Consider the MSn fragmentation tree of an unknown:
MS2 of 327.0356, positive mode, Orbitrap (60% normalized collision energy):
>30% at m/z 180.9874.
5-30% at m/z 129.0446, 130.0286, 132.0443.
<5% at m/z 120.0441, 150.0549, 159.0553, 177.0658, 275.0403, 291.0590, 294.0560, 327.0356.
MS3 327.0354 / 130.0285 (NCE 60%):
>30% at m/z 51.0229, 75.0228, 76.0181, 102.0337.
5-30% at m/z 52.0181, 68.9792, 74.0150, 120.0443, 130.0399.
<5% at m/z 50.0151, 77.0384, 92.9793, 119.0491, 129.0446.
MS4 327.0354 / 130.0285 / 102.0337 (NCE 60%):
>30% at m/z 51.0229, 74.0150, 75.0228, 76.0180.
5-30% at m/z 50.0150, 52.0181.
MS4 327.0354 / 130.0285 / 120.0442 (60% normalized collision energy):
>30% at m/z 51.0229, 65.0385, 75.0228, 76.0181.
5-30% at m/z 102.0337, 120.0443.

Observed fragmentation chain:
C17H12ClN2OS+, minus C9H8ClNS gives C8H4NO+, minus CO gives C7H4N+
Which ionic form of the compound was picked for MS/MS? [M+H]+. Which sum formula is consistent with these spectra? C17H11ClN2OS. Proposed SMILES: c12cc(Cl)ccc1scc2Cc1nc(=O)c2ccccc2[nH]1.
